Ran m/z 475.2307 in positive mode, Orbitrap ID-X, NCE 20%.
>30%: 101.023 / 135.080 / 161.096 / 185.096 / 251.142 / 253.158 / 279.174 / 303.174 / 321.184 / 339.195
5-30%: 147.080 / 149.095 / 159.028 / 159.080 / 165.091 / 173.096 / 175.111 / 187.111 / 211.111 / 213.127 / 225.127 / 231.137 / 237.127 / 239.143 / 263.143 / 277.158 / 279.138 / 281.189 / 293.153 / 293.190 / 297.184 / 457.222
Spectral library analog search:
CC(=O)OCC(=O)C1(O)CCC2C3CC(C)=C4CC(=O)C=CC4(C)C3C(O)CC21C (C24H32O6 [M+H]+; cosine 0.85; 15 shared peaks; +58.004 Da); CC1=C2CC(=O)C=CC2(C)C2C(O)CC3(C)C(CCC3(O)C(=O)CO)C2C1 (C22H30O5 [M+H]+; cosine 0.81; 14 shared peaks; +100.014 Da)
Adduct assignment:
[M+H]+
neutral_monoisotopic_mass:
474.2254
What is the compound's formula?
C26H34O8
Annotated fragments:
321.184 C22H25O2+, 253.158 C18H21O+, 161.096 C11H13O+
Which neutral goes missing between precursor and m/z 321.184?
C4H10O6
Present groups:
carboxylic acid; ester; ketone; alcohol; steroid-type tetracycle
SMILES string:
CC1CC2C(C(O)CC3(C)C2CCC3(O)C(=O)COC(=O)CCC(=O)O)C2(C)C=CC(=O)C=C12
Which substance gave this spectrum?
Methylprednisolone hemisuccinate
